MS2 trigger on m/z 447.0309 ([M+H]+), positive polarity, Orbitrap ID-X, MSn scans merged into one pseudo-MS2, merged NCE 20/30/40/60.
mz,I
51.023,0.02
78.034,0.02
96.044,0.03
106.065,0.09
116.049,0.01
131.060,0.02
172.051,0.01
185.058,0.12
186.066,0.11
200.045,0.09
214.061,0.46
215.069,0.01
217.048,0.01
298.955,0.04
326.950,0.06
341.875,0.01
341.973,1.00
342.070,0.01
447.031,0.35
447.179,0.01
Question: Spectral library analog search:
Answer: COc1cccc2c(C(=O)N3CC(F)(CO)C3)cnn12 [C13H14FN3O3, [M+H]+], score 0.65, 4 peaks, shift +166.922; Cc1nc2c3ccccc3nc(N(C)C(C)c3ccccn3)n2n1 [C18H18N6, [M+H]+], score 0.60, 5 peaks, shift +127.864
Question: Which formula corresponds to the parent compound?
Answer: C18H15IN4O2
Question: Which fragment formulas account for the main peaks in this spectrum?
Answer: 341.973 C11H9IN3O2+, 214.061 C11H8N3O2+, 185.058 C10H7N3O+
Question: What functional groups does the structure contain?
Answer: methoxy; benzene ring; pyridine; imidazole
Question: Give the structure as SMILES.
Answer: COc1cc2c(cc1I)ncc1[nH]c(=O)n(C(C)c3ccccn3)c12
